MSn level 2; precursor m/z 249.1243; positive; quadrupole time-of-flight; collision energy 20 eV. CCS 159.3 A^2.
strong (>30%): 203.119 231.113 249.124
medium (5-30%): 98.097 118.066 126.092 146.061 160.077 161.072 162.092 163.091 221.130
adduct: [M+H]+
neutral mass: 248.1161
precursor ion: C13H17N2O3+
fragments: 231.113 C13H15N2O2+, 221.130 C12H17N2O2+, 203.119 C12H15N2O+, 146.061 C9H8NO+, 126.092 C7H12NO+
neutral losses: H2O (water) to 231.113, CO (carbon monoxide) to 221.130, CH2O2 (formic acid (or H2O + CO)) to 203.119
formula: C13H16N2O3
rdbe: 7
groups: carboxylic acid, amide, pyridine
smiles: CC(C)N(C(=O)c1ccnc(C(=O)O)c1)C1CC1
